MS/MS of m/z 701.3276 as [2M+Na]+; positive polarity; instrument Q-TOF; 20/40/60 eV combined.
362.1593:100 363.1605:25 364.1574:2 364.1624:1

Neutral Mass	339.1695
Formula	C18H21N5O2
Precursor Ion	C36H42N10NaO4+
Rdbe	11
